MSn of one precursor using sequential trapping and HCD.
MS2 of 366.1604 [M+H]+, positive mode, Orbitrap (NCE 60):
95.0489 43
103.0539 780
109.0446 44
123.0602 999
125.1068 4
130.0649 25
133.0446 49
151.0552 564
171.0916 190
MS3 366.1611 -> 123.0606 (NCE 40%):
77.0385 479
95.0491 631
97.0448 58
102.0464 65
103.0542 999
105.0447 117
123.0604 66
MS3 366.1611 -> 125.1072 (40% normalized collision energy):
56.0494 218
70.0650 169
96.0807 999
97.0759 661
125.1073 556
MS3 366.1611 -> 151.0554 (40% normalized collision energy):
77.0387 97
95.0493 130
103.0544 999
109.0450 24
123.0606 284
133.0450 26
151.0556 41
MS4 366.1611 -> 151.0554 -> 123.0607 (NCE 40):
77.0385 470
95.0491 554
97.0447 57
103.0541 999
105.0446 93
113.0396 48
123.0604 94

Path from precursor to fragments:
C21H21FN3O2+ -(C13H13N3O2)-> C8H8F+
C21H21FN3O2+ -(C12H13N3O)-> C9H8FO+ -(CO)-> C8H8F+
{"formula": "C21H20FN3O2", "smiles": "Cc1nn(CC(=O)NC2CCOc3ccc(F)cc32)cc1-c1ccccc1"}
